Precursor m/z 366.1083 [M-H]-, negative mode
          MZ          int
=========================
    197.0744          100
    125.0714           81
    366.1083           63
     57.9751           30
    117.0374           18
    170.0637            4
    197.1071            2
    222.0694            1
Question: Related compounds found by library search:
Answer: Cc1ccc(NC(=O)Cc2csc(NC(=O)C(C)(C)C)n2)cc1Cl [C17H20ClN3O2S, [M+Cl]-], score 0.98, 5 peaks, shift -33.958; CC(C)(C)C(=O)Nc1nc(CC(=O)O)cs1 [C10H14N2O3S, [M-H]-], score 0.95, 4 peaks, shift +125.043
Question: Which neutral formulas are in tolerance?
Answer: C17H19F2N3O2S (-2.8 ppm), C11H24ClF2N3O4S (+3.2 ppm), C14H20ClF6NO (+4.9 ppm); 54 CHNOPSFCl formulas within 5 ppm
Question: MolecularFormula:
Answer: C17H19F2N3O2S
Question: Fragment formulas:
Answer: 197.0744 C9H13N2OS-
Question: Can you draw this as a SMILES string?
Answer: CC(C)(C)C(=O)Nc1nc(CC(=O)NCc2c(F)cccc2F)cs1
Question: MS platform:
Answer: Orbitrap ID-X
Question: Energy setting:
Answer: NCE 20/45/60 merged
